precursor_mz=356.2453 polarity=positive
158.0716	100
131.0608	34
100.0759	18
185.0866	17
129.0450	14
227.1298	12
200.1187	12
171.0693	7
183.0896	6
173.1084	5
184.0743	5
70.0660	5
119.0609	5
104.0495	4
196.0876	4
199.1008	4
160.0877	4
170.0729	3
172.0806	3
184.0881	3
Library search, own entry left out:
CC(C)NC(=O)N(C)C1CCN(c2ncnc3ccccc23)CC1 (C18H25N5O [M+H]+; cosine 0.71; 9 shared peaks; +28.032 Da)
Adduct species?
[M+H]+
Predicted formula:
C20H29N5O
Ion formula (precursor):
C20H30N5O+
Major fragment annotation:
158.0716 C9H8N3+, 131.0608 C8H7N2+, 100.0759 C5H10NO+
Notable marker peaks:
100.0759 = methylene-morpholinium, 70.0660 = pyrrolinium (proline/pyrrolidine immonium)
Can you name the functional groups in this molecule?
tertiary amine, benzene ring, morpholine, pyrrolidine
Structural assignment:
CC(CNc1nc2ccccc2nc1N1CCCC1)CN1CCOCC1
Which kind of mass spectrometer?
Bruker timsTOF Pro 2
CE:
60 eV
CCS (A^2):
186.5
